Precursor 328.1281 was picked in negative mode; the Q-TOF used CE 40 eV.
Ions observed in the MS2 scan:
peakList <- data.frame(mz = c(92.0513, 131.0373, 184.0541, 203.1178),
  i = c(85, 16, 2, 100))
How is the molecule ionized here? [M-H]-. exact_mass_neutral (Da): 329.1351. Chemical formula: C15H18F3N3O2. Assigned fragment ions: 203.1178 C12H15N2O-, 131.0373 C8H5NO-. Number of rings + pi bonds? 7. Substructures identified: amide, imide, aniline nitrogen, urea, benzene ring, trifluoromethyl. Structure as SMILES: c1ccccc1N(CC(=O)NC(=O)NCC(F)(F)F)CC1CC1.
